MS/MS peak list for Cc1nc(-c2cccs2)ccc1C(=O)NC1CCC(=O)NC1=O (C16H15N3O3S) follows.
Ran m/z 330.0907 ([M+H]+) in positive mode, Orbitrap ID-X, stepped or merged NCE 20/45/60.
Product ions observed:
strong (>30%): 174.037 202.032 330.091
medium (5-30%): 140.049 147.026 173.030
weak (<5%): 130.065 141.057 175.045 192.048 219.059
